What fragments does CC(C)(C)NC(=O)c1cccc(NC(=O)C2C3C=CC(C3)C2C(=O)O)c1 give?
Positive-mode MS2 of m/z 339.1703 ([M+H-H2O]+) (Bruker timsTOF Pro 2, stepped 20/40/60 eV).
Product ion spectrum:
217.0614:100.0 "C11H9N2O3+", 283.1082:57.0 "C16H15N2O3+", 200.0350:53.1 "C11H6NO3+", 174.0558:49.5 "C10H8NO2+", 339.1708:25.4 "C20H23N2O3+", 146.0610:17.5 "C9H8NO+", 172.0403:16.5 "C10H6NO2+", 128.0503:15.2 "C9H6N+", 273.1239:13.5 "C15H17N2O3+", 116.0503:6.9 "C8H6N+"
132.0453:6.3 "C8H6NO+", 77.0389:5.4 "C6H5+", 266.0815:5.3 "C16H12NO3+", 144.0454:5.3 "C9H6NO+"
CCS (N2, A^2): 186.9
